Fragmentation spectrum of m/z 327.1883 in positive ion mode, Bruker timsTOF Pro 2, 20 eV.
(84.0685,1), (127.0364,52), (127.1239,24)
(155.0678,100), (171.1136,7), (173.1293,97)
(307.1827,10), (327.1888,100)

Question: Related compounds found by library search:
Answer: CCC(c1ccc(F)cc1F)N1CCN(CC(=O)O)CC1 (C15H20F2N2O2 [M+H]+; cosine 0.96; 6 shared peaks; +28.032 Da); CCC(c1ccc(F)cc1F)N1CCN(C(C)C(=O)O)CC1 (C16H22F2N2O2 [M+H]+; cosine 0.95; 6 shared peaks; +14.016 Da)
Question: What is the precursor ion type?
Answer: [M+H]+
Question: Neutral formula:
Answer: C17H24F2N2O2
Question: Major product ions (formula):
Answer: 307.1827 C17H24FN2O2+, 173.1293 C8H17N2O2+, 155.0678 C9H9F2+, 127.1239 C7H15N2+, 127.0364 C7H5F2+
Question: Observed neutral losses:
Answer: FH (hydrogen fluoride) to 307.1827
Question: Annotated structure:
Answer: CCC(C(=O)O)N1CCN(C(CC)c2ccc(F)cc2F)CC1
